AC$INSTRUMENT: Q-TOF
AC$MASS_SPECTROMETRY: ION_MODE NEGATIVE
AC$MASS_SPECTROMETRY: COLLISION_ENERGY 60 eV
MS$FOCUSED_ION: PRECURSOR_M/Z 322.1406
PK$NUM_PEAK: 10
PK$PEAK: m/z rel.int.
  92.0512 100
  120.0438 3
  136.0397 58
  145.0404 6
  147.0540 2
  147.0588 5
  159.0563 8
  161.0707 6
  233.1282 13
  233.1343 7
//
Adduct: [M+HCOO]-
Formula: C14H19N3O3
Smiles: CC1(C)COCCN1C(=O)c1cccc(NC(N)=O)c1
Name: [3-(3,3-dimethylmorpholine-4-carbonyl)phenyl]urea
